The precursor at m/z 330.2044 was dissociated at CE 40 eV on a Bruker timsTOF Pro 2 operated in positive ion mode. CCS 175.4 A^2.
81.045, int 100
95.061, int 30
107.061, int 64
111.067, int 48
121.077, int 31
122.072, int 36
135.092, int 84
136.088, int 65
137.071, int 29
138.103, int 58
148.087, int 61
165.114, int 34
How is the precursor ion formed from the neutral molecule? [M+H]+
Monoisotopic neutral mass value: 329.1964
Which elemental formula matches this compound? C16H23N7O
What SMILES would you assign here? c1cc(C2OCCC2NCc2nnnn2C2CC2)n(CC2CC2)n1
